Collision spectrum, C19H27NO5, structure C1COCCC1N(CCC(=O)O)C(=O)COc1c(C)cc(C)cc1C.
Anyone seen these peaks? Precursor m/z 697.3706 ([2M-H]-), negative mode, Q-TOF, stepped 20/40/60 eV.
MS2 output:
348.183 (999), 135.082 (544), 276.162 (338), 172.098 (158), 218.155 (42)
CCS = 264.5
